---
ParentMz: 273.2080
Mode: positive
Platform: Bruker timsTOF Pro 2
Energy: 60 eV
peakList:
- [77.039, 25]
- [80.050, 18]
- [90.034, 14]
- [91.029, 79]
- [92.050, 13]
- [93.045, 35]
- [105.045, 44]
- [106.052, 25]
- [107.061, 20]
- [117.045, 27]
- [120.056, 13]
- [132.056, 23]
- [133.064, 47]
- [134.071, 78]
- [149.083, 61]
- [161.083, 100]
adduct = [M+H]+
formula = C16H24N4
groups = aniline nitrogen, nitrile
smiles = CCCC1CCCN(c2nnc(C)c(C)c2C#N)CC1
